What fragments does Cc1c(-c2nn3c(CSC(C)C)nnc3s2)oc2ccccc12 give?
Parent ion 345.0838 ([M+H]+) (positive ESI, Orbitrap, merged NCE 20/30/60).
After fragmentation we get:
m/z (Th):
56.979,83.990,156.044,157.052,175.021,188.016,269.049,345.083
I:
8,100,11,6,10,5,70,64
